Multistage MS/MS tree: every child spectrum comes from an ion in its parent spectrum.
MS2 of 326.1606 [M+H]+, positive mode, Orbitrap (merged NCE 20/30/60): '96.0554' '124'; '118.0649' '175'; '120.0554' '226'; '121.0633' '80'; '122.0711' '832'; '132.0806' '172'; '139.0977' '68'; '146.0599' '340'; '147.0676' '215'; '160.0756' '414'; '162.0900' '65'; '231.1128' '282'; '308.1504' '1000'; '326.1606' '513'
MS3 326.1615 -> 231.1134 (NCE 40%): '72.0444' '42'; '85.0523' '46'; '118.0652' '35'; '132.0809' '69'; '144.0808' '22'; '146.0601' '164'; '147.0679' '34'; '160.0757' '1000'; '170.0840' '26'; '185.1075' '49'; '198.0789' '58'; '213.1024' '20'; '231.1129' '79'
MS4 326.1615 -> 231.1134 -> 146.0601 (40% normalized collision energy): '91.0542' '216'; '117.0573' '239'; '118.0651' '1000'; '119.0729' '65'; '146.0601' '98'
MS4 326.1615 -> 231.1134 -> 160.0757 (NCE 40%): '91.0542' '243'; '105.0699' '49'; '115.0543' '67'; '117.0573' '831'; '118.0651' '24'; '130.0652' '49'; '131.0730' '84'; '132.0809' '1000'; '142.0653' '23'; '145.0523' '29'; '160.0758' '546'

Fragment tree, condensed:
C17H20N5O2+ -(C4H5N3)-> C13H15N2O2+ -(C4H7NO)-> C9H8NO+
C17H20N5O2+ -(C4H5N3)-> C13H15N2O2+ -(C3H5NO)-> C10H10NO+
formula	C17H19N5O2
smiles	c1cc2c(OCC(=O)NCCNc3ncccn3)cccc2n1C
